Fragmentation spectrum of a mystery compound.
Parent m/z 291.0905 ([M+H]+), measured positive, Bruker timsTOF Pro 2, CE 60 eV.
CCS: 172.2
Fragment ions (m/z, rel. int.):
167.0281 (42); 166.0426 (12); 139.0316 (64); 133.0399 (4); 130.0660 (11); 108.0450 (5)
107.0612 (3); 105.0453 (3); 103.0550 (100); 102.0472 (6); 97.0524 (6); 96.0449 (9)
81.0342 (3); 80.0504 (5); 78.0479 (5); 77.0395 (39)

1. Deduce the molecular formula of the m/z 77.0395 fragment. C6H5+
2. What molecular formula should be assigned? C15H15ClN2O2
3. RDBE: 9
4. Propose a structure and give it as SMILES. c1(C)cc(NC(=O)c2cc(C)c(C)cc2Cl)c[nH]c1=O
